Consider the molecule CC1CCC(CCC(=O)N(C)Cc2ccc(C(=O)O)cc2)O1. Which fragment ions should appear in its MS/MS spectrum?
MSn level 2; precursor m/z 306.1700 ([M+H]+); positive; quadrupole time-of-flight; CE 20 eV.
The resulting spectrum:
{"peaks": [[306.1708, 100, "C17H24NO4+"], [141.0917, 83, "C8H13O2+"], [123.0810, 73, "C8H11O+"], [288.1601, 65, "C17H22NO3+"], [135.0447, 40, "C8H7O2+"], [166.0870, 31, "C9H12NO2+"], [95.0859, 19, "C7H11+"], [81.0700, 18, "C6H9+"]]}
